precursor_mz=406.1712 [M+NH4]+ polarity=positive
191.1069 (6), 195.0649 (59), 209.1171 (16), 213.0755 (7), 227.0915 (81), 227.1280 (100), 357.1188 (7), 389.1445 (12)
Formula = C17H24O10
Fragments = 389.1445 C17H25O10+, 227.1280 C12H19O4+, 227.0915 C11H15O5+, 209.1171 C12H17O3+, 195.0649 C10H11O4+
Class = Prenol lipids / Terpene glycosides
Np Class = Terpenoids > Monoterpenoids > Iridoids monoterpenoids
Smiles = COC(=O)C1=COC(OC2OC(CO)C(O)C(O)C2O)C2C(C)CC(=O)C12
Name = Verbenalin
Instrument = Orbitrap ID-X
Collision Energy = NCE 15%
